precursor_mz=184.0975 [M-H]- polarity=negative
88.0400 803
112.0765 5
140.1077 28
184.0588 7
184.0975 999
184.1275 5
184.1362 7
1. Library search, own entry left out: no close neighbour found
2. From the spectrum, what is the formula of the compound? C9H15NO3
3. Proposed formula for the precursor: C9H14NO3-
4. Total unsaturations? 3
5. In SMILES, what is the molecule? O=C(O)C(C)NC(=O)C1CCCC1
6. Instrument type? Orbitrap ID-X
7. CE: 20% (normalized)
